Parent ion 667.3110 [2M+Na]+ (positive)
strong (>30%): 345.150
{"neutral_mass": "322.1605", "formula": "C16H20F2N4O", "instrument": "Bruker timsTOF Pro 2", "collision_energy": "20 eV", "ccs": "285.1"}
